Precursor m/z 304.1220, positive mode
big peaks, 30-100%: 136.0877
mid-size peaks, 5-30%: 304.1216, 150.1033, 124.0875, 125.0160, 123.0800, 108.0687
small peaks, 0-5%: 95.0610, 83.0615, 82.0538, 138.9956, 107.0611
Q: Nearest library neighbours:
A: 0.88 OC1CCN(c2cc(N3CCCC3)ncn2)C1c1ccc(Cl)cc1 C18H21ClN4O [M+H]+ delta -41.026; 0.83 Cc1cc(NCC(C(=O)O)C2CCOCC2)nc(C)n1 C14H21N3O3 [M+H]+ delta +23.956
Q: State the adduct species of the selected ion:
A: [M+H]+
Q: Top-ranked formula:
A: C16H18ClN3O
Q: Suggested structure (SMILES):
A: Cc1cc(N2CCC(O)C2c2ccc(Cl)cc2)nc(C)n1
Q: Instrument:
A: Bruker timsTOF Pro 2
Q: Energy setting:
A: 40 eV
